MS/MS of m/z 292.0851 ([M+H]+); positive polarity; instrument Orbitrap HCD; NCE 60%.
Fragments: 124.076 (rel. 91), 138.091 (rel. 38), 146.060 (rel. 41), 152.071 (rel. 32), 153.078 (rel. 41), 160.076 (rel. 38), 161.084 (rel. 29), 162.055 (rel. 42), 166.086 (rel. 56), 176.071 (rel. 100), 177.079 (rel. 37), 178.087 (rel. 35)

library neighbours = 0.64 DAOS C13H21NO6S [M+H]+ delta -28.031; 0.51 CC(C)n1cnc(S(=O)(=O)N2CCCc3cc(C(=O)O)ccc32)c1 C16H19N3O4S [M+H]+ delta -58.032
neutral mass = 291.0777
formula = C11H17NO6S
smiles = COc1cc(NCC(O)CS(=O)(=O)O)cc(OC)c1
name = 3-((3,5-Dimethoxyphenyl)amino)-2-hydroxypropane-1-sulfonic acid
